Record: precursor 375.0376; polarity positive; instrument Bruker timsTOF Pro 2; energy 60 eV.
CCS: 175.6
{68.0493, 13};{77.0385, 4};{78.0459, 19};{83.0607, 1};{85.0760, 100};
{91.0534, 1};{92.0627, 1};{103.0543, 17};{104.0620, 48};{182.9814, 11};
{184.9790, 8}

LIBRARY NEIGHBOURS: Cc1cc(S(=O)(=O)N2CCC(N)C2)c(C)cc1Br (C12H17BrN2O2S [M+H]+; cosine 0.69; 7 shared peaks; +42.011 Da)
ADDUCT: [M+H]+
FORMULA: C14H19BrN2O3S
FRAGMENTS: 182.9814 C8H8Br+; 104.0620 C8H8+; 103.0543 C8H7+; 85.0760 C4H9N2+; 68.0493 C4H6N+
SMILES: CC(=O)N1CCN(S(=O)(=O)c2cc(C)c(C)cc2Br)CC1
